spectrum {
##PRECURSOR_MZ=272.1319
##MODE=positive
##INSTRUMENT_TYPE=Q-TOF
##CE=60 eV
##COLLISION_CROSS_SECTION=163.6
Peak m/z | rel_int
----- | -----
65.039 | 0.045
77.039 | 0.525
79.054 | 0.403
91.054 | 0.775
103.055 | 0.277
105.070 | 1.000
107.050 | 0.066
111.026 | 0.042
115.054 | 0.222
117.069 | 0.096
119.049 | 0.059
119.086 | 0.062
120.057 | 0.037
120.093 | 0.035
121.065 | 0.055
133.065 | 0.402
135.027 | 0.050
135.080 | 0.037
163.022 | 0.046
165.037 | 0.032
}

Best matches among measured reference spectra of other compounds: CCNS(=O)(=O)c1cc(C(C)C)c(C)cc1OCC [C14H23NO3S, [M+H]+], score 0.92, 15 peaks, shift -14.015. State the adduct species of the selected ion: [M+H]+. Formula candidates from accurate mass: C13H21NO3S (+1.5 ppm), C11H23F2NS2 (+2.3 ppm), C10H19F2NO5 (+5.5 ppm), C9H21NO8 (-7.7 ppm); 16 CHNOPSFCl formulas within 10 ppm. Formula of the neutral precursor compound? C13H21NO3S. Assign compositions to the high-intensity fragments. 133.065 C9H9O+, 105.070 C8H9+, 103.055 C8H7+, 91.054 C7H7+, 77.039 C6H5+. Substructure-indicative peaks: 91.054 = benzyl/tropylium; 77.039 = phenyl. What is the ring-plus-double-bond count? 4. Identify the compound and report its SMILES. CCOc1cc(C)c(C(C)C)cc1S(=O)(=O)NC.
